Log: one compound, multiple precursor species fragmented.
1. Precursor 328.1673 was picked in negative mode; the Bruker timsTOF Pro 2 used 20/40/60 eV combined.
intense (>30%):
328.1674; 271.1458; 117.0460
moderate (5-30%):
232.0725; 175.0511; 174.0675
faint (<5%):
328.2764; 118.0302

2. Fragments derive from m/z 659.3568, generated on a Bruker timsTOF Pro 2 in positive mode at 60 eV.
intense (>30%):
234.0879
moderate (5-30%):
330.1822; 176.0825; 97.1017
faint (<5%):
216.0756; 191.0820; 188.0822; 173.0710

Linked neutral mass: 329.1746 from 328.1673 as [M-H]-; 329.1748 from 659.3568 as [2M+H]+
Formula	C18H23N3O3
Fragments	from the [2M+H]+ precursor, 330.1822 C18H24N3O3+, 234.0879 C11H12N3O3+, 188.0822 C10H10N3O+, 176.0825 C9H10N3O+, 97.1017 C7H13+
Smiles	C1C(C)CCCC1OCC(=O)Nc1cccc(-c2nnc(C)o2)c1
